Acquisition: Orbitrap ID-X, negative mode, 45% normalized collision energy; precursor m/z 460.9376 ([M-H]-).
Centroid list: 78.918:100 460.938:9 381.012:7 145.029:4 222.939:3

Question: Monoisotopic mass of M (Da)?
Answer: 461.9466
Question: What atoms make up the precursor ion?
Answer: C20H15Br2O3-
Question: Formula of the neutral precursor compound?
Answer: C20H16Br2O3
Question: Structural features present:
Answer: ketone, phenol, benzene ring, aryl bromide
Question: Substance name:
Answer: Histone Acetyltransferase Inhibitor II
Question: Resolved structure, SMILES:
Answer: O=C1C(=Cc2ccc(O)c(Br)c2)CCCC1=Cc1ccc(O)c(Br)c1
